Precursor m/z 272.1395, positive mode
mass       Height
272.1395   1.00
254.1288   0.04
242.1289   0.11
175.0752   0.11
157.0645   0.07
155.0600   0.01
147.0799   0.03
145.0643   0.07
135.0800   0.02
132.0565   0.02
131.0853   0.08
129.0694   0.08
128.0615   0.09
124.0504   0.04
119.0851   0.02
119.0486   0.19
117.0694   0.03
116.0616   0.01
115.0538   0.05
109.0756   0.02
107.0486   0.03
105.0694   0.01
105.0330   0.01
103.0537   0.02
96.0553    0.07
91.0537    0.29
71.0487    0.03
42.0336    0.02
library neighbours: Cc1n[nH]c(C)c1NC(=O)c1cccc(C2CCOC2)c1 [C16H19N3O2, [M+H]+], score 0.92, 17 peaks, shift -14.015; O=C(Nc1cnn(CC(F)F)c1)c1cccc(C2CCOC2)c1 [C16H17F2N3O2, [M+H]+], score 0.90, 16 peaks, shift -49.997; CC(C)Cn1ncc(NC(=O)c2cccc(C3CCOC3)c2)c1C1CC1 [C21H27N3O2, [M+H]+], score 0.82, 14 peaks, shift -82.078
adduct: [M+H]+
candidate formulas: C15H17N3O2 (+0.5 ppm), C8H17N9S (-2.0 ppm), C10H20F3N3S (-2.9 ppm), C9H23Cl2N5 (-3.1 ppm), C12H18FN3O3 (-3.7 ppm); 9 CHNOPSFCl formulas within 5 ppm
formula: C15H17N3O2
fragments: 242.1289 C14H16N3O+; 175.0752 C11H11O2+; 157.0645 C11H9O+; 131.0853 C10H11+; 129.0694 C10H9+; 128.0615 C10H8+; 119.0486 C8H7O+; 91.0537 C7H7+
neutral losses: CH2O (formaldehyde) to 242.1289
name: N-(1-methyl-1H-pyrazol-4-yl)-3-(oxolan-3-yl)benzamide
smiles: c1c(NC(=O)c2cccc(C3CCOC3)c2)cnn1C
instrument: Orbitrap ID-X
collision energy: stepped or merged NCE 15/20/30/60
